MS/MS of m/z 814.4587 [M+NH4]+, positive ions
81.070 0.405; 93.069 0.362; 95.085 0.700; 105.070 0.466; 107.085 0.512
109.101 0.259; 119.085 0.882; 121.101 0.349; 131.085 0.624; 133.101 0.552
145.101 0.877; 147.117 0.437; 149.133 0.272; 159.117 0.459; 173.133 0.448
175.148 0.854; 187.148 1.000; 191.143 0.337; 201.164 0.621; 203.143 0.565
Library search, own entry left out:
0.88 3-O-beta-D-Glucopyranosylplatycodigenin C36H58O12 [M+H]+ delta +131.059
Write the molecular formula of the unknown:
C41H64O15
Which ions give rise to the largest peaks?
203.143 C14H19O+; 201.164 C15H21+; 187.148 C14H19+; 175.148 C13H19+; 145.101 C11H13+; 131.085 C10H11+; 119.085 C9H11+; 95.085 C7H11+
What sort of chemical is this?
Terpene glycosides
Functional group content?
carboxylic acid; ester; alcohol; glycoside
SMILES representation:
CC1(C)CCC2(C(=O)OC3OC(CO)C(O)C(O)C3O)C(O)CC3(C)C(=CCC4C5(C)CCC(OC6OCC(O)C(O)C6O)C(C)(C(=O)O)C5CCC43C)C2C1
What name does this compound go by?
Dianchinenoside B
Genus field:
Dianthus
MS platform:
Orbitrap ID-X
Energy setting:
NCE 60%
